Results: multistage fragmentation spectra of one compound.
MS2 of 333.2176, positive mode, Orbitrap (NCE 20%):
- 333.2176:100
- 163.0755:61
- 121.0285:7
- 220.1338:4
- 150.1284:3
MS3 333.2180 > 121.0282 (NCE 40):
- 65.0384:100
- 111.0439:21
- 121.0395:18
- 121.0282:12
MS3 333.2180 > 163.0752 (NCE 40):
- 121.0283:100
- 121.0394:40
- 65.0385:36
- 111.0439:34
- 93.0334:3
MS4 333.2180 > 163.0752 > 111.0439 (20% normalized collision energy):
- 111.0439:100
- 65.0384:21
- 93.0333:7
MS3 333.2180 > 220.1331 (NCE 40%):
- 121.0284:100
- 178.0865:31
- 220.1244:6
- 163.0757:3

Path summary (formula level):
C19H29N2O3+ -(C12H24N2O)-> C7H5O2+
C19H29N2O3+ -(C9H18N2O)-> C10H11O2+ -(C4H4)-> C6H7O2+
C19H29N2O3+ -(C6H11NO)-> C13H18NO2+
Adduct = [M+H]+
Formula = C19H28N2O3
Smiles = CC(C)Oc1ccc(C(=O)N2CCCN(C3CCOC3)CC2)cc1
